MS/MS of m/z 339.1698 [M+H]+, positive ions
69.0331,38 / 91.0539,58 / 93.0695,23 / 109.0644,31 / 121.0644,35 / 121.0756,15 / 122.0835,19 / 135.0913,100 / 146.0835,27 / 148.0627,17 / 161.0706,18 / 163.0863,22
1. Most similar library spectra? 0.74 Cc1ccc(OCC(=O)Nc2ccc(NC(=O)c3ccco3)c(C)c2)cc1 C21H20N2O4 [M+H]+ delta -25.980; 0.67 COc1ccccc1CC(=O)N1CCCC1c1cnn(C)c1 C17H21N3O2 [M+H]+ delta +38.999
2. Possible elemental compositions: C15H23ClN6O (+1.0 ppm), C20H22N2O3 (-1.5 ppm), C12H24ClFN6O2 (-2.4 ppm), C15H25F3N2OS (-4.3 ppm); 24 CHNOPSFCl formulas within 5 ppm
3. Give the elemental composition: C20H22N2O3
4. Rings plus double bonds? 11
5. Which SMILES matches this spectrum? Cc1cccc(OCC(=O)Nc2cccc(NC(=O)C3CC3)c2C)c1
6. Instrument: Orbitrap ID-X
7. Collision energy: NCE 60%
